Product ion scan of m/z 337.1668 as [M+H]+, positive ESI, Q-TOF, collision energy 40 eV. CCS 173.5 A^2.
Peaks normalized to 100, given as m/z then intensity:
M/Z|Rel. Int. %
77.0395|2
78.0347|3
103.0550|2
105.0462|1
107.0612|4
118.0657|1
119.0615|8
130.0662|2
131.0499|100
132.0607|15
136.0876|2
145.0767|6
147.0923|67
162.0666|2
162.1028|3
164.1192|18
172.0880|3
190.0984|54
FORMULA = C19H20N4O2
SMILES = O=C(NCc1cc2ccccc2o1)NC1CCN(c2ccccn2)C1
